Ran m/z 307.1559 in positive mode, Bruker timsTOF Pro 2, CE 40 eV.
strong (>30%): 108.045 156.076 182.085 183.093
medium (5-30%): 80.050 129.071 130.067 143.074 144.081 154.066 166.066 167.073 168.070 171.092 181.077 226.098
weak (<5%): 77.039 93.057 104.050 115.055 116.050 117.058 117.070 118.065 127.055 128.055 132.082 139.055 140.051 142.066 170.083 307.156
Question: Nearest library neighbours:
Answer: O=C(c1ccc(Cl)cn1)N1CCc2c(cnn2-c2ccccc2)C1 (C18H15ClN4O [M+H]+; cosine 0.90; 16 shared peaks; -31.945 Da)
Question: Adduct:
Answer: [M+H]+
Question: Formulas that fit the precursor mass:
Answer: C18H18N4O (+1.8 ppm), C15H19FN4O2 (-1.9 ppm), C9H21F3N4O4 (-9.4 ppm), C15H28ClO2P (-9.5 ppm); 28 CHNOPSFCl formulas within 10 ppm
Question: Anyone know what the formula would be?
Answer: C18H18N4O
Question: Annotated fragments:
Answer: 183.093 C12H11N2+, 182.085 C12H10N2+, 171.092 C11H11N2+, 168.070 C11H8N2+, 167.073 C12H9N+, 166.066 C12H8N+, 154.066 C11H8N+, 108.045 C6H6NO+
Question: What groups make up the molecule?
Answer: amide, benzene ring, pyrazole
Question: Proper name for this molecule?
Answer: 1-methyl-2-{1-phenyl-1H,4H,5H,6H,7H-pyrazolo[4,3-c]pyridine-5-carbonyl}-1H-pyrrole
Question: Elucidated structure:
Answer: Cn1cccc1C(=O)N1CCc2c(cnn2-c2ccccc2)C1
